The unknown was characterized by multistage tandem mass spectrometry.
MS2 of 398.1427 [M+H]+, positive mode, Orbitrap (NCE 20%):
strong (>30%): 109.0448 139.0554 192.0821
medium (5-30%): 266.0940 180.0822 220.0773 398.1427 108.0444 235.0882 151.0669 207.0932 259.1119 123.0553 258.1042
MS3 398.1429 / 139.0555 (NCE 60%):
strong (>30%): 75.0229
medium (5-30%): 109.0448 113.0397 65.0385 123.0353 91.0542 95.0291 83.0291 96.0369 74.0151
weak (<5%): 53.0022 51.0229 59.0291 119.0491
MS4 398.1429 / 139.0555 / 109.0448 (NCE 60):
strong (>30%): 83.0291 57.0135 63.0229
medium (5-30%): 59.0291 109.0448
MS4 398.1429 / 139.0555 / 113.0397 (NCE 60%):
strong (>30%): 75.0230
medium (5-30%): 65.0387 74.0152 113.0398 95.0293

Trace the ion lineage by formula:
C20H18F2N5O2+, minus C12H10FN5O gives C8H8FO+, minus CH2O gives C7H6F+
C20H18F2N5O2+, minus C12H10FN5O gives C8H8FO+, minus C2H2 gives C6H6FO+
1. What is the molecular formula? C20H17F2N5O2
2. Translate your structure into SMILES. Cc1c(-c2nc(Cc3cccc(F)c3)no2)nnn1CCOc1ccc(F)cc1
